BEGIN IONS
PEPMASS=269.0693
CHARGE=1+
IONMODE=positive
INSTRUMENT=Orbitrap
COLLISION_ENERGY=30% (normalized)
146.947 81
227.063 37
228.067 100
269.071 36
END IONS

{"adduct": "[M+Na]+", "formula": "C13H11FN2O2", "fragments": "228.067 C11H10FN2NaO+", "smiles": "O=C(O)c1nn(-c2ccccc2F)c2c1CCC2"}
